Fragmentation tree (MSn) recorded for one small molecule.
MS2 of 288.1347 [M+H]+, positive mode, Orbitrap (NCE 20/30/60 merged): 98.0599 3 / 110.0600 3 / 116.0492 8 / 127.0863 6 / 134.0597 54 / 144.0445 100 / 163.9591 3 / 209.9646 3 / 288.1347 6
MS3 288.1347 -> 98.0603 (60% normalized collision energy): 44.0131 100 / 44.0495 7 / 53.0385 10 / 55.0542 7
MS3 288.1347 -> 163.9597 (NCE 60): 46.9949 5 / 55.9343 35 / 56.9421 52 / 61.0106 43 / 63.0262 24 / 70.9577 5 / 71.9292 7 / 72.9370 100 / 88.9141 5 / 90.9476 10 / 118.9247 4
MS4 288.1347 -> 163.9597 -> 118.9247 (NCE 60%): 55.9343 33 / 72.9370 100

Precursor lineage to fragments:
C15H18N3O3+ -(C10H10N2O2)-> C5H8NO+
1. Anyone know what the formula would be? C15H17N3O3
2. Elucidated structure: NC(=O)C1(O)CCN(C(=O)c2cccc3cc[nH]c23)CC1
